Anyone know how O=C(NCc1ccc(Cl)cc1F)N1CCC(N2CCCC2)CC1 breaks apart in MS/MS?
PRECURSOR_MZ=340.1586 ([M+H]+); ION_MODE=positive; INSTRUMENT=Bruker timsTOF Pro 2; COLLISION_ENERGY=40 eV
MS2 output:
- above 30% of base peak: 84.0809, 110.0968, 153.1029
- 5-30%: 70.0656, 112.0761, 136.1124, 143.0062, 181.1340
- below 5%: 72.0810, 110.0604, 155.1546
CCS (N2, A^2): 170.9
